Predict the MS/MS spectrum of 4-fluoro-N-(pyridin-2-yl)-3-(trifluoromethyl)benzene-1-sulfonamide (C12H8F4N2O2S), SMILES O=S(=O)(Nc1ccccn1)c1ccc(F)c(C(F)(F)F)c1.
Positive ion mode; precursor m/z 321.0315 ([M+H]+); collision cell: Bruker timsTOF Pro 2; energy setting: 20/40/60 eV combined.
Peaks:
67.043 13
78.035 3
94.053 62 C5H6N2+
163.017 12 C7H3F4+
191.023 3
226.980 4 C7H3F4O2S+
255.055 6
303.021 2 C12H7F4N2OS+
321.032 100 C12H9F4N2O2S+
CCS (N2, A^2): 164.0
